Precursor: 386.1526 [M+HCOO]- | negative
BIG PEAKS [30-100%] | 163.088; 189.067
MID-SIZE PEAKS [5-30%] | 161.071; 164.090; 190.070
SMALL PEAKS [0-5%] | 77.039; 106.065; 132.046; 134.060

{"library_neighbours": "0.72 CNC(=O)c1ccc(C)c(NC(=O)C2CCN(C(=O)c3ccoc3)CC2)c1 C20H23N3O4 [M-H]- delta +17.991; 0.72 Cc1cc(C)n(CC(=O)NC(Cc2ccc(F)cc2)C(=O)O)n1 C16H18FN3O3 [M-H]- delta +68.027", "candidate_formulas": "C21H24ClNO (-0.7 ppm), C13H28ClN3O3S (+1.2 ppm), C19H20FN3O2 (+1.3 ppm), C12H17F2N9O (+5.8 ppm), C14H26F2NO4P (-6.9 ppm); 42 CHNOPSFCl formulas within 10 ppm", "formula": "C19H20FN3O2", "fragments": "189.067 C10H9N2O2-; 161.071 C9H9N2O-", "groups": "amide, urea, benzene ring, aryl fluoride", "smiles": "O=C(CNC(=O)NC1CC1c1cccc(F)c1)NCc1ccccc1", "instrument": "Bruker timsTOF Pro 2", "collision_energy": "40 eV", "ccs": "193.3"}
